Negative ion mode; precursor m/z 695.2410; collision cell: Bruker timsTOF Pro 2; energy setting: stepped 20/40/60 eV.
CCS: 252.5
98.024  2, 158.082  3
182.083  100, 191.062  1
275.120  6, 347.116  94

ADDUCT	[2M-H]-
FORMULA	C16H17FN4O4
FRAGMENTS	347.116 C16H16FN4O4-
SMILES	O=C(O)CN(C(=O)c1cn(-c2ccc(F)cc2)nn1)C1CCOCC1
NAME	2-{1-[1-(4-fluorophenyl)-1H-1,2,3-triazol-4-yl]-N-(oxan-4-yl)formamido}acetic acid
